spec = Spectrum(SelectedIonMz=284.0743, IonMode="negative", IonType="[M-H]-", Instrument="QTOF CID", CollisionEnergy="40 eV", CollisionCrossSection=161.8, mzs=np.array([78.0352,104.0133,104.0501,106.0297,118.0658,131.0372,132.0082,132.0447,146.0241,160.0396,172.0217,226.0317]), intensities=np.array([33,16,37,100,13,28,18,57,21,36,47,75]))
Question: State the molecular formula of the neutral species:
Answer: C13H13F2NO4
Question: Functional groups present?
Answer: amide, benzene ring
Question: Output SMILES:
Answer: C=CCOC(C)C(=O)Nc1ccc2c(c1)OC(F)(F)O2
